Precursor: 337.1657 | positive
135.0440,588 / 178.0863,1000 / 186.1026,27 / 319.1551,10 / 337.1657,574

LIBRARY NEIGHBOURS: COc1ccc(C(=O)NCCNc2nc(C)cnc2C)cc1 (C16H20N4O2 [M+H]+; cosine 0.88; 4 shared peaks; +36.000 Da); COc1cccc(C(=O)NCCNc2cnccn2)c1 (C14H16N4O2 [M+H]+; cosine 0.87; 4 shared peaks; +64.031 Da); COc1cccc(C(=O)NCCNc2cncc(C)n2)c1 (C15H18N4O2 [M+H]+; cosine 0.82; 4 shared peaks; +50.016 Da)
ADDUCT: [M+H]+
NEUTRAL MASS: 336.1586
CANDIDATE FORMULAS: C19H20N4O2 (-0.6 ppm), C12H20N10S (-2.6 ppm), C16H21FN4O3 (-4.0 ppm); 22 CHNOPSFCl formulas within 5 ppm
FORMULA: C19H20N4O2
FRAGMENTS: 178.0863 C10H12NO2+; 135.0440 C8H7O2+
SMILES: c1(OC)ccccc1C(=O)NCCn1nc(-c2cccnc2)cc1C
INSTRUMENT: Orbitrap ID-X
COLLISION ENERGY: 20% (normalized)
